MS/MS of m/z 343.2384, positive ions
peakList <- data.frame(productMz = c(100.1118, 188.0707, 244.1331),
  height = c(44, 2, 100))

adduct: [M+H]+
candidate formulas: C21H30N2O2 (+1.2 ppm), C16H33F3N2S (-1.6 ppm), C18H31FN2O3 (-2.2 ppm), C18H34ClF3 (+3.0 ppm); 13 CHNOPSFCl formulas within 5 ppm
formula: C21H30N2O2
fragments: 244.1331 C15H18NO2+; 100.1118 C6H14N+
smiles: Cc1[nH]c2ccc(OCC(C)C)cc2c(=O)c1CN1CCC(C)CC1
instrument: Orbitrap ID-X
collision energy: NCE 30%
